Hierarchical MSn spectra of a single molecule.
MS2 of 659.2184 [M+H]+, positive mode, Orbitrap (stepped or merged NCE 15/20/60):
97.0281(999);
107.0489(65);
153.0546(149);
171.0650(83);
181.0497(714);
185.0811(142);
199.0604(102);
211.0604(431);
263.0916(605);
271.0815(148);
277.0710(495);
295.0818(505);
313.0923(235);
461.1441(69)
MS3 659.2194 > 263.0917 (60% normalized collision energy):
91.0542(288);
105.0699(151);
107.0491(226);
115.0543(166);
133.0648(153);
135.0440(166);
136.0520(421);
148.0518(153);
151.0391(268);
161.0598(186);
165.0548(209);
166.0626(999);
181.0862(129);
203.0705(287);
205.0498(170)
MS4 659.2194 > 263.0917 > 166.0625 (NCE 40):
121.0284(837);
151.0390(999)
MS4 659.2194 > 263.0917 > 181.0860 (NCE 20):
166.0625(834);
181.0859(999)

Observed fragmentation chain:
C29H39O17+ -(C15H24O12)-> C14H15O5+ -(C5H5O2)-> C9H10O3+
C29H39O17+ -(C15H24O12)-> C14H15O5+ -(C4H2O2)-> C10H13O3+
FORMULA: C29H38O17
CLASS: Phenylpropanoids and polyketides > Tannins > Hydrolyzable tannins
SMILES: COc1cc(C(=O)OCC2(O)COC(OCC3OC(Oc4c(OC)cc(CO)cc4OC)C(O)C(O)C3O)C2O)cc(OC)c1O
